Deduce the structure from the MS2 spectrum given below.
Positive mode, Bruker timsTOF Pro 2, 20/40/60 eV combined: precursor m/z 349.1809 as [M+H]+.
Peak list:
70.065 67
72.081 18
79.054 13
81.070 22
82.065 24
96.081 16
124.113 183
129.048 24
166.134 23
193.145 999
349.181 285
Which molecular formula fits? C16H24N6OS. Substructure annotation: amide; tertiary amine; piperidine; thiazole. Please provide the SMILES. Cc1nc(NC(=O)C(C)N2CCCC(Cn3cncn3)C2)sc1C.
